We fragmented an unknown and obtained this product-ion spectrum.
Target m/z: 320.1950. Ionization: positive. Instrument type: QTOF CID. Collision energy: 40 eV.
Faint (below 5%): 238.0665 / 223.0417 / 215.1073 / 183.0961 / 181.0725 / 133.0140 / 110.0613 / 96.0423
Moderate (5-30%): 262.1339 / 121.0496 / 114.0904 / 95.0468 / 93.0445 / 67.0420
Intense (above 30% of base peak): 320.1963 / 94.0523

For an [M+Na]+ ion, the uncharged species has mass 320.1950 - 22.9892 = 297.2058 Da.
Filtering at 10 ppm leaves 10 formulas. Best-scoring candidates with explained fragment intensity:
C8H27N9OS -0.5 ppm, 20%
C15H27N3O3 +1.8 ppm, 86%
C9H28N7O2P +5.3 ppm, 76%
C13H24FN7 -6.5 ppm, 83%
C8H24FN9O2 +7.0 ppm, 66%
Equal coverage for C15H27N3O3 and C13H24FN7 in the MS/MS; the formula we report is C15H27N3O3 (+1.8 ppm, RDBE 4).
Interpreting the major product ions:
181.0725 C10H10N2Na+, loss of C5H17NO3
133.0140 C5H4NNaO2+, loss of C10H23N2O
121.0496 C5H8NNaO+, loss of C10H19N2O2
114.0904 C6H12NO+, loss of C9H15N2NaO2
96.0423 C3H7NNaO+, loss of C12H20N2O2
95.0468 C4H8NaO+, loss of C11H19N3O2
94.0523 C5H6N2+, loss of C10H21NNaO3
93.0445 C5H5N2+, loss of C10H22NNaO3
67.0420 C4H5N+, loss of C11H22N2NaO3
Everything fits N-cyclopentyl-4-(2-methoxyethyl)-N-methyl-3-oxo-1,4-diazepane-1-carboxamide, C15H27N3O3, SMILES COCCN1CCCN(C(=O)N(C)C2CCCC2)CC1=O.
